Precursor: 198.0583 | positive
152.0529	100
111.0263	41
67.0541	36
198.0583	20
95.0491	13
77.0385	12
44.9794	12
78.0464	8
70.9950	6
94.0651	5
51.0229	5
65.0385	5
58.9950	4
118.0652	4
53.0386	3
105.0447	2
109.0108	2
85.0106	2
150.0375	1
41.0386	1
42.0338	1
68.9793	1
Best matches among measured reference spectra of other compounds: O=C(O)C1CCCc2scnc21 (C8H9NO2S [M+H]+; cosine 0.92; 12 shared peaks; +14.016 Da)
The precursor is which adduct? [M+H]+
Molecular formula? C9H11NO2S
Calculated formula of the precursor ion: C9H12NO2S+
Exercise: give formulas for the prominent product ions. 152.0529 C8H10NS+; 111.0263 C6H7S+; 67.0541 C5H7+
Which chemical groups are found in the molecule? carboxylic acid, thiazole
Output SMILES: Cc1nc2c(s1)CCCC2C(=O)O
Which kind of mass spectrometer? Orbitrap ID-X, MSn scans merged into one pseudo-MS2
CE: merged NCE 20/30/40/60
